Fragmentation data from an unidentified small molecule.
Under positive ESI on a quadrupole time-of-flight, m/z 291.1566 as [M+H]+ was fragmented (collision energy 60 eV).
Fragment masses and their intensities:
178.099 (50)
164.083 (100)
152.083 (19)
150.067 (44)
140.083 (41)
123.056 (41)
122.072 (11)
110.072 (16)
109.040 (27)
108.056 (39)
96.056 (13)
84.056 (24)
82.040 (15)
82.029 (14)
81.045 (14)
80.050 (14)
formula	C13H18N6O2
smiles	COc1nc(C)cc(NCC2CCC(c3ncn[nH]3)O2)n1
